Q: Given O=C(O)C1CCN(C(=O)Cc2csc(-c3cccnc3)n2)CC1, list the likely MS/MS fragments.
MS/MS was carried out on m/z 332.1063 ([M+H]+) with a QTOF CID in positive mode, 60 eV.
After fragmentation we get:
over 30%: m/z 175.033, 84.082, 105.046, 70.996, 112.076
5 to 30%: m/z 203.028, 131.061, 176.040, 94.066, 130.088, 77.039, 148.022, 142.053, 174.026
up to 5%: m/z 78.035, 84.046
